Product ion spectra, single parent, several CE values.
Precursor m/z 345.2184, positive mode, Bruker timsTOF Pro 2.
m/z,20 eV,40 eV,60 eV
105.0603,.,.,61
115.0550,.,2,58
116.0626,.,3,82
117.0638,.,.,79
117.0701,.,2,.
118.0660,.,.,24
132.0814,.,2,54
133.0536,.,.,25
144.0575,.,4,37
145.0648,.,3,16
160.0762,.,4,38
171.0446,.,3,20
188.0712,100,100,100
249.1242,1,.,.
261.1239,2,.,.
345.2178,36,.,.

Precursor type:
[M+H]+
Annotated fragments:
188.0712 C11H10NO2+, 171.0446 C11H7O2+, 160.0762 C10H10NO+, 144.0575 C10H8O+, 133.0536 C8H7NO+, 132.0814 C9H10N+, 116.0626 C9H8+, 115.0550 C9H7+
Formula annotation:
C20H28N2O3
SMILES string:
CC(C)(C)C1CCN(C(=O)c2ccc3c(c2)CCCC(=O)N3)CCO1
